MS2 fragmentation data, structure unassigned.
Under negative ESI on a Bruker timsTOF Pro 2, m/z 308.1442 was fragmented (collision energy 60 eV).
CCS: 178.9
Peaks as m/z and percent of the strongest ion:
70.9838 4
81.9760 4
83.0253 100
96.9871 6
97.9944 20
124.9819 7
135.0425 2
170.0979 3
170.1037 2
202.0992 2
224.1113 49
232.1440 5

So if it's [M-H]-, the molecule itself is 308.1442 + 1.0073 = 309.1515 Da.
formula_candidates=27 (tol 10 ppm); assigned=C15H23N3O2S; error=+1.2 ppm; rdbe=6
Which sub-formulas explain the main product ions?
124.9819 C4HN2OS-, loss of C11H21NO
97.9944 C3H2N2S-, loss of C12H20NO2
96.9871 C3HN2S-, loss of C12H21NO2
81.9760 C3NS-, loss of C12H22N2O2
For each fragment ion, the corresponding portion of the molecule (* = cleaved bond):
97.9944 *Nc1nc(*)cs1
96.9871 *Nc1nc(*)cs1
81.9760 *c1csc(*)n1
Confirmed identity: N-[4-(4-propylazepane-1-carbonyl)-1,3-thiazol-2-yl]acetamide, C15H23N3O2S, CCCC1CCCN(C(=O)c2csc(NC(C)=O)n2)CC1
